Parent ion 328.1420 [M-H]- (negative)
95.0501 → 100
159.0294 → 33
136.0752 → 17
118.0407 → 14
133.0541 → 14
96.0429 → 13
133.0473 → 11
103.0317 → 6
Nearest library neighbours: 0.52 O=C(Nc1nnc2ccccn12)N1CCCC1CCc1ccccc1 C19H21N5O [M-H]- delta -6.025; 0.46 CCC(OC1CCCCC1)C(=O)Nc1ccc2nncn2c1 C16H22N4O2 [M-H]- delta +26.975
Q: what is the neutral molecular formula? C16H19N5O3
Structural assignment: CCc1ccc(C(COC)NC(=O)Nc2nnc3ccccn23)o1
Instrument: Bruker timsTOF Pro 2
Energy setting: 60 eV
Collision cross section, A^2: 186.9
